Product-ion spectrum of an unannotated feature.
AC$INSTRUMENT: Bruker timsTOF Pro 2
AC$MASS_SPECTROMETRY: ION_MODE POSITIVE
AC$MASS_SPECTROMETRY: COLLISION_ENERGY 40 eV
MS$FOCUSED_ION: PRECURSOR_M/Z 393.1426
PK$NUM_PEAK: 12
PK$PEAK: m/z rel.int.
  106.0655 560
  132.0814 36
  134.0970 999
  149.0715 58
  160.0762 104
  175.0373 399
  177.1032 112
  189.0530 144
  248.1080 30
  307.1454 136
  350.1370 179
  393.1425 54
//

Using [M+H]+, the arithmetic 393.1426 - 1.0073 gives 392.1353 Da for M.
148 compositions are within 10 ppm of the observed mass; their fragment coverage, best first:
C15H17FN8O4 -0.9 ppm, 100%
C20H19F3N2O3 +1.4 ppm, 100%
C17H20F4N2O4 -1.5 ppm, 100%
C18H16N8O3 +2.0 ppm, 100%
C16H21N6O4P -2.2 ppm, 100%
The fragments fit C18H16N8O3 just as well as C20H19F3N2O3, but the true formula is C20H19F3N2O3 (+1.4 ppm, RDBE 11).
Proposed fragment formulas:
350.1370 C19H19F3NO2+, loss of isocyanic acid (CHNO)
189.0530 C9H8F3O+, loss of C11H12N2O2
175.0373 C8H6F3O+, loss of C12H14N2O2
160.0762 C10H10NO+, loss of C10H10F3NO2
134.0970 C9H12N+, loss of C11H8F3NO3
106.0655 C7H8N+, loss of C13H12F3NO3
Substructure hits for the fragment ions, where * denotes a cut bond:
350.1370 *c1cccc2c1CCCN2C(=O)CCc1ccc(OC(F)(F)F)cc1
189.0530 *CCc1ccc(OC(F)(F)F)cc1
175.0373 *Cc1ccc(OC(F)(F)F)cc1
134.0970 *c1cccc2c1CCCN2*
Taken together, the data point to 1-{3-[4-(trifluoromethoxy)phenyl]propanoyl}-1,2,3,4-tetrahydroquinoline-5-carboxamide (C20H19F3N2O3; NC(=O)c1cccc2c1CCCN2C(=O)CCc1ccc(OC(F)(F)F)cc1).
